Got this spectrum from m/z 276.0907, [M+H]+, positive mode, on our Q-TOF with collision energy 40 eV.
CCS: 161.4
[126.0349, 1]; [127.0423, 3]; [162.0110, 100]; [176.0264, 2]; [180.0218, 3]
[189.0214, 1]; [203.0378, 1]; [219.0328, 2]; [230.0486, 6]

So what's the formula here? C14H14ClN3O. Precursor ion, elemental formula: C14H15ClN3O+. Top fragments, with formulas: 230.0486 C12H9ClN3+, 162.0110 C9H5ClN+, 127.0423 C9H5N+. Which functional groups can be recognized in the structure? amide; primary amine; benzene ring; pyridine; pyrrolidine; aryl chloride. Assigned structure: c1cc2ccc(Cl)cc2nc1C(=O)N1CCC(N)C1.
